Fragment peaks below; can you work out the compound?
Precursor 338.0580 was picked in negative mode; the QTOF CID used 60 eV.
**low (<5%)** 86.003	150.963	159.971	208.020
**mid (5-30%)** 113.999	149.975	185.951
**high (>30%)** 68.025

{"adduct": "[M-H]-", "formula": "C14H15Cl2N5O", "smiles": "O=C(Nc1cccc(Cl)c1Cl)N1CCCC(n2ccnn2)C1", "name": "N-(2,3-dichlorophenyl)-3-(1H-1,2,3-triazol-1-yl)piperidine-1-carboxamide"}
